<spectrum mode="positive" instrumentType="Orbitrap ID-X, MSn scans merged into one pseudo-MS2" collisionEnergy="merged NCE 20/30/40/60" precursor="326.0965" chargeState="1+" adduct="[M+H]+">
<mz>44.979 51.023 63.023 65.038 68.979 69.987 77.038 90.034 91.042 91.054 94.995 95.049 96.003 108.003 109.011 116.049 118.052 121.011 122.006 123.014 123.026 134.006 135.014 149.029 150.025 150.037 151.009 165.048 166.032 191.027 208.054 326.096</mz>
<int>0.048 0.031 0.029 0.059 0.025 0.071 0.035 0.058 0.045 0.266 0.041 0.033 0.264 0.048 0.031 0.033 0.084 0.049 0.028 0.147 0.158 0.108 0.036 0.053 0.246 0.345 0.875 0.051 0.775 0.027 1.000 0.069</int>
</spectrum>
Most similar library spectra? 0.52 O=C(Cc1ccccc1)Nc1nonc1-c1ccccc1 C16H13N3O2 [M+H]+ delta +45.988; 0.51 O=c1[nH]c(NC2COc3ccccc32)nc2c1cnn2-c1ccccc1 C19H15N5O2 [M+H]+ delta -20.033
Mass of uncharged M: 325.0885
Formula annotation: C17H15N3O2S
Formula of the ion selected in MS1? C17H16N3O2S+
Key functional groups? amide; thioether; benzene ring
Output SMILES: CSc1ccccc1-c1nnc(NC(=O)Cc2ccccc2)o1
